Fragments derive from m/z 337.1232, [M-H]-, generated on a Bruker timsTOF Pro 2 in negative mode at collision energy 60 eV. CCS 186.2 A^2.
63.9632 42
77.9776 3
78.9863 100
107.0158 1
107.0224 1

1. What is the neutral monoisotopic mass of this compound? 338.1300
2. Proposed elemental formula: C16H22N2O4S
3. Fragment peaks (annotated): 78.9863 CH3O2S-; 77.9776 CH2O2S-; 63.9632 O2S-
4. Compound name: N-(1-benzoylpiperidin-4-yl)-2-(ethanesulfonyl)acetamide
5. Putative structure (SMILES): CCS(=O)(=O)CC(=O)NC1CCN(C(=O)c2ccccc2)CC1
